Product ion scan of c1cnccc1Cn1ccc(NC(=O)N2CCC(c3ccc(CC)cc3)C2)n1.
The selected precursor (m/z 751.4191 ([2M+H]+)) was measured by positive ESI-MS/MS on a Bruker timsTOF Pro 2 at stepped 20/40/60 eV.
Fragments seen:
159.116:3 176.143:17 201.078:18 230.107:2 376.214:100
Collision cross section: 281.1
